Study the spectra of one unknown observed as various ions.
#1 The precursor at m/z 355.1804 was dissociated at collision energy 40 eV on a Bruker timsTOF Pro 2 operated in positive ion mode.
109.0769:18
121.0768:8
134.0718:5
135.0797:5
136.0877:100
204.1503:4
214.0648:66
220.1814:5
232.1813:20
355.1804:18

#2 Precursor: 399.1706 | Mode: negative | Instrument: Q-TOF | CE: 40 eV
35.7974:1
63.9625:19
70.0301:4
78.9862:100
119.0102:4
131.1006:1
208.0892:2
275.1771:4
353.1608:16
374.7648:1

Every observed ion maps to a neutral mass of 354.1731 from 355.1804 as [M+H]+; 354.1724 from 399.1706 as [M+HCOO]-.
{"formula": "C16H26N4O3S", "fragments": "from the [M+HCOO]- precursor, 78.9862 CH3O2S-, 70.0301 C3H4NO-, 63.9625 O2S-", "smiles": "O=S(C)(=O)N1CCc2c(cnn2C)C1C(=O)NCCCC1CCC1"}
